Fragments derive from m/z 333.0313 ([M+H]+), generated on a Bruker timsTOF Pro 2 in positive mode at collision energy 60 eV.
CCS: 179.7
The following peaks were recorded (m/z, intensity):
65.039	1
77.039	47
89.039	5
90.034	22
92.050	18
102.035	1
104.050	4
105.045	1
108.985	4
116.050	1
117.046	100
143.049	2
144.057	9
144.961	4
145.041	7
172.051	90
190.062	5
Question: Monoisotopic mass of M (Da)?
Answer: 332.0232
Question: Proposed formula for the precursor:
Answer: C15H11Cl2N4O+
Question: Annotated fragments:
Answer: 172.051 C9H6N3O+, 144.961 C6H3Cl2+, 108.985 C6H2Cl+, 92.050 C6H6N+, 90.034 C6H4N+, 77.039 C6H5+
Question: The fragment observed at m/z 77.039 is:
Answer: C6H5+
Question: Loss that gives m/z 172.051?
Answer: C6H5Cl2N
Question: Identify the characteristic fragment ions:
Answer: 77.039 = phenyl
Question: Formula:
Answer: C15H10Cl2N4O
Question: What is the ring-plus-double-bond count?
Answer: 12
Question: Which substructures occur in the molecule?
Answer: amide, benzene ring, aryl chloride
Question: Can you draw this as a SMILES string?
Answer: O=C(Nc1cc(Cl)ccc1Cl)c1ncn(-c2ccccc2)n1
